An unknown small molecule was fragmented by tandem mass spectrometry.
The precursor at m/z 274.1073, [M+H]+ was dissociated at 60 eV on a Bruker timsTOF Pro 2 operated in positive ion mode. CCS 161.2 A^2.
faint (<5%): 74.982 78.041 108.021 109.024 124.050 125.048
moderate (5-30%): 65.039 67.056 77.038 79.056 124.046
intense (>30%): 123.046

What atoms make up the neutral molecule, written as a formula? C15H15NO4. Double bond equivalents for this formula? 9. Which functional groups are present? carboxylic acid, amide, benzene ring, furan. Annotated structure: CCc1ccc(C(=O)NC(C(=O)O)c2ccccc2)o1.
